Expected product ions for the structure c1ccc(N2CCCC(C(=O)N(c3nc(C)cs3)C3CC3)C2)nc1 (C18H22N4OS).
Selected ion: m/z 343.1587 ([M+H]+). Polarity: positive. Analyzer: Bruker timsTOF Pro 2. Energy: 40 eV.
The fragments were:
94.0658   3
96.0451   7
107.0610   13
121.0766   8
133.0766   16
155.0644   11
161.1079   100
171.0923   8
189.1028   46
